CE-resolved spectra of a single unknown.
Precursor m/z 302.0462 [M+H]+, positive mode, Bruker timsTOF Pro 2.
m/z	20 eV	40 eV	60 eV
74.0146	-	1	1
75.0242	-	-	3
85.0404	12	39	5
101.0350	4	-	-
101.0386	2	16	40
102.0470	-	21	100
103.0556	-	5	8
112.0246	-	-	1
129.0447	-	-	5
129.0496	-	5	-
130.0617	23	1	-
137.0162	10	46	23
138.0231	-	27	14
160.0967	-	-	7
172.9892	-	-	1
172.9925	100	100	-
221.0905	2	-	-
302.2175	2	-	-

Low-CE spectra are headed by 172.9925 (C8H7Cl2+); high-CE spectra are headed by 102.0470 (C8H6+).
Key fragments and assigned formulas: 172.9925 C8H7Cl2+; 138.0231 C8H7Cl+; 137.0162 C8H6Cl+; 130.0617 C4H8N3O2+; 102.0470 C8H6+; 101.0386 C8H5+; 85.0404 C3H5N2O+
Molecular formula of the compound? C12H13Cl2N3O2
SMILES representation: CC(NC(=O)C1CNC(=O)N1)c1ccc(Cl)c(Cl)c1
